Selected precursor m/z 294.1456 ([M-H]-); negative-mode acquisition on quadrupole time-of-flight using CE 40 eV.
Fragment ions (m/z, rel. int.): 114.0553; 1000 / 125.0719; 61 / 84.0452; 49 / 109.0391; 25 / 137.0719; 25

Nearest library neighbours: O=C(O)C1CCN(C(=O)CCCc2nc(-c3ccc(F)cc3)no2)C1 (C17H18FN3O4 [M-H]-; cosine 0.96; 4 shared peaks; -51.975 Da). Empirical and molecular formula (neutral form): C14H21N3O4. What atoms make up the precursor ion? C14H20N3O4-. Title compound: 1-[4-(3-propyl-1,2,4-oxadiazol-5-yl)butanoyl]pyrrolidine-3-carboxylic acid. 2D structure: CCCc1noc(CCCC(=O)N2CCC(C(=O)O)C2)n1.
